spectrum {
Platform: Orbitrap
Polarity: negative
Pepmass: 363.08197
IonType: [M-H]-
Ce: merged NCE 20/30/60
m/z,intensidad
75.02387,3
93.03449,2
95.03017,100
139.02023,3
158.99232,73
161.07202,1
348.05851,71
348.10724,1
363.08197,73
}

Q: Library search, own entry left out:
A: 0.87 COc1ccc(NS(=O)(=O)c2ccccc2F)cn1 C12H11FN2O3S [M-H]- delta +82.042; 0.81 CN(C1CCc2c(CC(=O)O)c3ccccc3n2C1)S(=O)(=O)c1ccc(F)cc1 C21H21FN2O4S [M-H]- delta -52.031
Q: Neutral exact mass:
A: 364.0893
Q: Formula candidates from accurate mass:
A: C17H17FN2O4S (-0.2 ppm), C15H11F3N6O2 (-0.9 ppm), C16H15F2N4O2P (-2.3 ppm), C12H21ClN6OS2 (-3.9 ppm), C12H12F4N6O3 (-4.0 ppm); 71 CHNOPSFCl formulas within 5 ppm
Q: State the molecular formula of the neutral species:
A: C17H17FN2O4S
Q: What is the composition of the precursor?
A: C17H16FN2O4S-
Q: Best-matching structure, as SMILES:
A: COc1ccc(NS(=O)(=O)c2ccccc2F)cc1N1CCCC1=O
